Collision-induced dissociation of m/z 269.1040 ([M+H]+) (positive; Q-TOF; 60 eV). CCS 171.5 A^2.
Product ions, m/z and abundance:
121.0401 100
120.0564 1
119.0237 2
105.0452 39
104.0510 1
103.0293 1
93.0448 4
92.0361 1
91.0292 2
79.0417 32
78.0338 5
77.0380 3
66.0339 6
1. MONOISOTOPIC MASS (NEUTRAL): 268.0960
2. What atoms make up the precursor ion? C14H13N4O2+
3. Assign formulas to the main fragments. 79.0417 C5H5N+; 78.0338 C5H4N+; 66.0339 C4H4N+
4. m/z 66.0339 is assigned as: C4H4N+
5. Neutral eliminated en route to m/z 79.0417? C9H8N3O2
6. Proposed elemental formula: C14H12N4O2
7. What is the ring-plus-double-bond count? 11
8. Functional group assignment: pyridine
9. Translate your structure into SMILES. CCc1cc(-c2nc(-c3ccncc3)no2)cc(=O)[nH]1
